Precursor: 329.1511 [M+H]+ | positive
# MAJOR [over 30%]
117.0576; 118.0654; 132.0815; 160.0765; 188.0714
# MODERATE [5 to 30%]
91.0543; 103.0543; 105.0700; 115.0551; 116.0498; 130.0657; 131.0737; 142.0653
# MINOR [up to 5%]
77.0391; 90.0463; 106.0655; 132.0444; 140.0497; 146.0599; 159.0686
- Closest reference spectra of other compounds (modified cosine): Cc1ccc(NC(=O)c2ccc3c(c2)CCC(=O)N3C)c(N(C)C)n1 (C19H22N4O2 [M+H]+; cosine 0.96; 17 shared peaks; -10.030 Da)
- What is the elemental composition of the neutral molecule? C18H20N2O4
- Total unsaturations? 10
- Output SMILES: CN1C(=O)CCc2cc(C(=O)N3C4CCC3C(C(=O)O)C4)ccc21
- Name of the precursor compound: 7-(1-methyl-2-oxo-1,2,3,4-tetrahydroquinoline-6-carbonyl)-7-azabicyclo[2.2.1]heptane-2-carboxylic acid
- Instrument: Bruker timsTOF Pro 2
- CE: 60 eV
